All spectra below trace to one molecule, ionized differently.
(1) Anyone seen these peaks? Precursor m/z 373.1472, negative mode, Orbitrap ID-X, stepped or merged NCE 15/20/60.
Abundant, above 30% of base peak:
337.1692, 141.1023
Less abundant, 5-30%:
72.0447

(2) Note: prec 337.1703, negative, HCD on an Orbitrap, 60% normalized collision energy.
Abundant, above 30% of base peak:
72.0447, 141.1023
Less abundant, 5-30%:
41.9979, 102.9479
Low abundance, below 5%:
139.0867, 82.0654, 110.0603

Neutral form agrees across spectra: 338.1778 from 373.1472 as [M+Cl]-; 338.1776 from 337.1703 as [M-H]-.
formula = C16H26N4O2S
fragments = from the [M+Cl]- precursor, 337.1692 C16H25N4O2S-
smiles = O=C(Nc1sc(C)nc1CC(C)C)N1CCCC(C(=O)NC)C1
